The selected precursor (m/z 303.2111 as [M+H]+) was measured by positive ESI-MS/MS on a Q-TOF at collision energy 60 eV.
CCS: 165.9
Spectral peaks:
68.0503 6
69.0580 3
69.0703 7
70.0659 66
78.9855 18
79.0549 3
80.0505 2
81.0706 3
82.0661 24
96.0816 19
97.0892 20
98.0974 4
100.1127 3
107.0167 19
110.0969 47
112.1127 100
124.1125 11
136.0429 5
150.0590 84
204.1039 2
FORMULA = C15H30N2O2S
SMILES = CC1CCN(CC2CCCN(CCS(C)(=O)=O)C2)CC1
